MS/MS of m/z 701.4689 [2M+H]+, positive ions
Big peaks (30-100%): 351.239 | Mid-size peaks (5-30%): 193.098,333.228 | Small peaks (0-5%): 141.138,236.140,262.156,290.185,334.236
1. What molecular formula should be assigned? C18H30N4O3
2. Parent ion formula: C36H61N8O6+
3. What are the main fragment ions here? 351.239 C18H31N4O3+; 333.228 C18H29N4O2+; 236.140 C12H18N3O2+; 193.098 C10H13N2O2+
4. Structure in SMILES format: CC1Cc2c(C(=O)N3CCN(CC(C)(C)O)CC3)nn(C)c2C(C)O1
5. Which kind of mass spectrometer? Bruker timsTOF Pro 2
6. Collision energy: 20/40/60 eV combined
7. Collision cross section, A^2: 280.6
